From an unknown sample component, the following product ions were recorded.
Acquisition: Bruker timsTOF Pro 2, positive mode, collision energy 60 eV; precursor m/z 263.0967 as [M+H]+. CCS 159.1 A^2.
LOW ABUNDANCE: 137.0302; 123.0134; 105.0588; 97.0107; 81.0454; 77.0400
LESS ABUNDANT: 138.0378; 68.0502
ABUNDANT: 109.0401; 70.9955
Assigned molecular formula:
C12H14N4OS
Structure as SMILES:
Cn1ccc(C(=O)NCc2csc(C3CC3)n2)n1
